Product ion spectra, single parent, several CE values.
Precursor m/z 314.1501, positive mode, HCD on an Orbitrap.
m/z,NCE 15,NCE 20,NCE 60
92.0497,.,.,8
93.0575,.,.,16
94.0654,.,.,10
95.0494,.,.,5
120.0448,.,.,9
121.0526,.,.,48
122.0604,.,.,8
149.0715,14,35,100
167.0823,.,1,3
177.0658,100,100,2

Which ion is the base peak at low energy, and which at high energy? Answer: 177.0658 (C9H9N2O2+) and 149.0715 (C8H9N2O+), respectively.
adduct	[M+H]+
fragments	177.0658 C9H9N2O2+; 149.0715 C8H9N2O+; 121.0526 C7H7NO+; 94.0654 C6H8N+; 93.0575 C6H7N+
formula	C17H19N3O3
smiles	CCOc1ccccc1NC(=O)Cn1nc(C2CC2)ccc1=O
